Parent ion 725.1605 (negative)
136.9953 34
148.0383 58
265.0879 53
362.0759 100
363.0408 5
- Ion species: [2M-H]-
- Which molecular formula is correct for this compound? C17H12F3N3O3
- Annotate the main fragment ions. 362.0759 C17H11F3N3O3-
- Identify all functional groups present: amide; phenol; benzene ring; trifluoromethyl
- Give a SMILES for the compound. Cc1ccc(O)c(NC(=O)c2ccc(-c3noc(C(F)(F)F)n3)cc2)c1
- Instrument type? Bruker timsTOF Pro 2
- CE: 60 eV
- CCS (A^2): 285.5
